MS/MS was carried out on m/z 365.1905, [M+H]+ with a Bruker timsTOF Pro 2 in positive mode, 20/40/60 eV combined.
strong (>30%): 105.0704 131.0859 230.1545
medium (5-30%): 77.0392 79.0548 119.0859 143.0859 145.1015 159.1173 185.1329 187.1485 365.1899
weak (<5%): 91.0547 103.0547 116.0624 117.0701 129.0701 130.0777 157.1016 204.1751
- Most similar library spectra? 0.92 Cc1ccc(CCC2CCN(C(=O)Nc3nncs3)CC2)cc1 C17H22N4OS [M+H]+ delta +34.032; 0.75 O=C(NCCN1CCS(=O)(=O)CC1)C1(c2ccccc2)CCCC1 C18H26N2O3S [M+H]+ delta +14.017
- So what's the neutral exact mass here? 364.1821
- What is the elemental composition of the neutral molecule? C19H28N2O3S
- Which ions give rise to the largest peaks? 230.1545 C15H20NO+, 187.1485 C14H19+, 185.1329 C14H17+, 159.1173 C12H15+, 145.1015 C11H13+, 143.0859 C11H11+, 131.0859 C10H11+, 105.0704 C8H9+
- What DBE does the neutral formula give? 7
- Structure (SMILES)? Cc1ccc(CCC2CCN(C(=O)NC3CCS(=O)(=O)C3)CC2)cc1
